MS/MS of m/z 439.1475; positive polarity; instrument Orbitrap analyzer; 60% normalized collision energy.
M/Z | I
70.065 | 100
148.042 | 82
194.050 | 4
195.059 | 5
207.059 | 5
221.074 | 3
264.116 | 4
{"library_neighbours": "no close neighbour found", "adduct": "[M+H]+", "formula": "C19H26N4O4S2", "precursor_ion": "C19H27N4O4S2+", "smiles": "COc1ccc(C)c2sc(N3CCN(C(=O)C4CCCN4S(C)(=O)=O)CC3)nc12"}
